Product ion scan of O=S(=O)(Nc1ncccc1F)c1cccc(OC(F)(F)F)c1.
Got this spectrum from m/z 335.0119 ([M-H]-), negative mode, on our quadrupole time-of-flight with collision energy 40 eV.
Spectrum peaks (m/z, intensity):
Major (>30%): 84.9912 [CF3O-] 251.0441 | Moderate (5-30%): 111.0366 [C5H4FN2-] 165.0461 185.0518 | Minor (<5%): 74.0041 [C5N-] 176.0319 225.0282
Collision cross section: 163.1
